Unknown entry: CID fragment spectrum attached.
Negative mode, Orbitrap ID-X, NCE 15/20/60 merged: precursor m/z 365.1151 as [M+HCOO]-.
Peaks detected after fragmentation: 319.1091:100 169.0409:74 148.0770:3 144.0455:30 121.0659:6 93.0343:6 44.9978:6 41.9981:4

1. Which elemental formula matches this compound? C19H16N2O3
2. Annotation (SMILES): CC1Oc2ccccc2C1NC(=O)c1c[nH]c(=O)c2ccccc12
